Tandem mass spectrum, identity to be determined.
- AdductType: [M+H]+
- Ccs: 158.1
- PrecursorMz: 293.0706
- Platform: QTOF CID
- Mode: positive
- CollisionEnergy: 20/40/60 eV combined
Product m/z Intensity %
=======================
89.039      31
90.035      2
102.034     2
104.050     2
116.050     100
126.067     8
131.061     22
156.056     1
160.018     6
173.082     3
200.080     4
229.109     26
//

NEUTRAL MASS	292.0630
FORMULA	C12H12N4O3S
SMILES	CCc1nc(NS(=O)(=O)Cc2ccc(C#N)cc2)no1
